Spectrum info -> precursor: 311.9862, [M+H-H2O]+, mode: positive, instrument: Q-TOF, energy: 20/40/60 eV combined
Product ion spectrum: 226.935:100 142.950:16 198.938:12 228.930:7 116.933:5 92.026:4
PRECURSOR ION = C12H11BrNO4+
FORMULA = C12H12BrNO5
GROUPS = carboxylic acid; amide; benzene ring; aryl bromide
SMILES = CC(C(=O)O)N(C)C(=O)c1cc(Br)c2c(c1)OCO2
